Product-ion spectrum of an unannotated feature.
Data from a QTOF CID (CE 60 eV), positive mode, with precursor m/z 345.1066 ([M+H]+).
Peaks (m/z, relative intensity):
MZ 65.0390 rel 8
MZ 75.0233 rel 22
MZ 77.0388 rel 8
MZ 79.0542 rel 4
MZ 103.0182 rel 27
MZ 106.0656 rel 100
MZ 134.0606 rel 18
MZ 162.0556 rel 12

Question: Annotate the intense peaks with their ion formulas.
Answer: 134.0606 C8H8NO+; 106.0656 C7H8N+; 103.0182 C7H3O+; 77.0388 C6H5+; 75.0233 C6H3+
Question: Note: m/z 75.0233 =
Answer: C6H3+
Question: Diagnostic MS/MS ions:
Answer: 77.0388 = phenyl
Question: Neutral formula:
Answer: C15H15F3N2O4
Question: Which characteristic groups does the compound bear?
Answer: carboxylic acid, amide, benzene ring, pyrrolidine, trifluoromethyl
Question: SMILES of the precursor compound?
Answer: CNC(=O)c1cccc(C(=O)N2CC(C(=O)O)C(C(F)(F)F)C2)c1
